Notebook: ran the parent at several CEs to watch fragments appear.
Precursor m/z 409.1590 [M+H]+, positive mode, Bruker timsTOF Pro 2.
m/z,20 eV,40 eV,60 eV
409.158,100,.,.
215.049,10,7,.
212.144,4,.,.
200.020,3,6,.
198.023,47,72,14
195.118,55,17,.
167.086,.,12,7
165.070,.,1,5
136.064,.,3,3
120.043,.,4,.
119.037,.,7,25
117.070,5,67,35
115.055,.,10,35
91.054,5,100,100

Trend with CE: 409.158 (C23H25N2O3S+) dominant early, 91.054 (C7H7+) dominant late.
FORMULA: C23H24N2O3S
SMILES: CC(NC(=O)c1ccc(NS(C)(=O)=O)cc1)C(c1ccccc1)c1ccccc1
